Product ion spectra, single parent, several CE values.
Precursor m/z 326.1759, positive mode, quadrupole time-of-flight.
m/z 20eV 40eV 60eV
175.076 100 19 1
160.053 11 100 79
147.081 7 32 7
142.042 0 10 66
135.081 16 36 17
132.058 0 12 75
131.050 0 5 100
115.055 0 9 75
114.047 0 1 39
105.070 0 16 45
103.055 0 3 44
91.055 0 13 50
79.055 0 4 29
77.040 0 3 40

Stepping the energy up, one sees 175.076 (C11H11O2+) lose its lead to 131.050 (C9H7O+).
adduct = [M+H]+
fragments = 175.076 C11H11O2+; 160.053 C10H8O2+; 147.081 C10H11O+; 142.042 C10H6O+; 135.081 C9H11O+; 132.058 C9H8O+; 131.050 C9H7O+; 115.055 C9H7+
formula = C20H23NO3
smiles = COc1ccc(C2CC2C(=O)NCCc2ccccc2OC)cc1
